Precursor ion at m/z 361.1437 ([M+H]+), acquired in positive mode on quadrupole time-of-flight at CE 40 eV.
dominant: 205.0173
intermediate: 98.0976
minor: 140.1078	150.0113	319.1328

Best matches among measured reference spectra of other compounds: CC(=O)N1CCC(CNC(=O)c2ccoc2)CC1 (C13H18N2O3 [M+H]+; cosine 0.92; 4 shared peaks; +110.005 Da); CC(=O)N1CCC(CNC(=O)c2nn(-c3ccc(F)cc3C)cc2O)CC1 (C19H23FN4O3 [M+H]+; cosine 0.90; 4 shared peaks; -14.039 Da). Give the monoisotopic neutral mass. 360.1353. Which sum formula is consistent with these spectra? C18H21ClN4O2. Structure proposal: CC(=O)N1CCC(CNC(=O)c2cc(-c3ccccc3Cl)[nH]n2)CC1.
